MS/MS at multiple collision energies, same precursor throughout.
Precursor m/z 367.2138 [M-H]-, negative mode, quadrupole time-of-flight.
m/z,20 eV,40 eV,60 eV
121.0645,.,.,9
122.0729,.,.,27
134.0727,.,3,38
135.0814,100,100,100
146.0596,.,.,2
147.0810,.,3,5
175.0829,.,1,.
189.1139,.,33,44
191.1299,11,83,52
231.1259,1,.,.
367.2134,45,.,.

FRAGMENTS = 191.1299 C10H15N4-, 189.1139 C10H13N4-, 135.0814 C9H11O-, 134.0727 C7H8N3-, 122.0729 C6H8N3-
FORMULA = C21H28N4O2
SMILES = Cc1cc(C)c(OCC(=O)N2CCCC(c3n[nH]c(C4CC4)n3)C2)c(C)c1
